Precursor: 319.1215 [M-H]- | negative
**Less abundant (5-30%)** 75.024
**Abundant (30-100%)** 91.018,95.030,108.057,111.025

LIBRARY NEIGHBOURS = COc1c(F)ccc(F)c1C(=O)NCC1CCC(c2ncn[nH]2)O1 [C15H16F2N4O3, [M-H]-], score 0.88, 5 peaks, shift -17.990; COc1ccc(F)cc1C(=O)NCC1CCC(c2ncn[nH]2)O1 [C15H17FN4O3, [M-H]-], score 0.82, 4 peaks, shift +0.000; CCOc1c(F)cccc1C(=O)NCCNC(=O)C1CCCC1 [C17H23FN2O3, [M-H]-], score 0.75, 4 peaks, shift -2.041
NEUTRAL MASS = 320.1285
FORMULA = C15H17FN4O3
GROUPS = amide; methoxy; benzene ring; aryl fluoride
SMILES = COc1cccc(F)c1C(=O)NCC1CCC(c2ncn[nH]2)O1
NAME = 2-fluoro-6-methoxy-N-{[(2R,5S)-5-(1H-1,2,4-triazol-5-yl)oxolan-2-yl]methyl}benzamide
INSTRUMENT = Bruker timsTOF Pro 2
COLLISION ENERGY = 60 eV
CCS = 177.8
